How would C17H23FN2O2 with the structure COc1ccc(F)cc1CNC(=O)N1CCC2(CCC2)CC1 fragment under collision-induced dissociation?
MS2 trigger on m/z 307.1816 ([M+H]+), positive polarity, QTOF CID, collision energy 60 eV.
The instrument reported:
large [over 30%]: m/z 109.046 [C7H6F+]
medium [5 to 30%]: m/z 79.055 81.071 [C6H9+] 83.030 [C5H4F+]
small [up to 5%]: m/z 77.039 89.039 91.055 [C7H7+] 107.086 [C8H11+] 109.102 [C8H13+] 111.061 [C7H8F+] 139.056 [C8H8FO+]
